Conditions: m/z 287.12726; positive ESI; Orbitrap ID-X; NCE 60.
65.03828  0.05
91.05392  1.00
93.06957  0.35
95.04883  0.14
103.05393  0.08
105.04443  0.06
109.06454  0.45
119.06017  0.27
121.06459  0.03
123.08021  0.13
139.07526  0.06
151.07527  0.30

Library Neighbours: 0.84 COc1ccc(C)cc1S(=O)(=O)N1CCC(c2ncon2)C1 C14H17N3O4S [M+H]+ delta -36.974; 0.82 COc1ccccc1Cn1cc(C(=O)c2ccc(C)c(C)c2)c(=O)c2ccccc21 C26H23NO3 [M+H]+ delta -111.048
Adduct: [M+H]+
Candidate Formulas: C17H18O4 (-1.8 ppm), C8H17F3N6S (+4.3 ppm), C10H24ClN2O3P (-4.6 ppm); 15 CHNOPSFCl formulas within 5 ppm
Formula: C17H18O4
Fragments: 151.07527 C9H11O2+; 109.06454 C7H9O+; 95.04883 C6H7O+; 93.06957 C7H9+; 91.05392 C7H7+
Groups: ketone; phenol; methoxy; benzene ring
Smiles: c1ccc(OC)c(CCC(=O)c2ccc(O)cc2)c1OC
Name: Cochinchinenin A
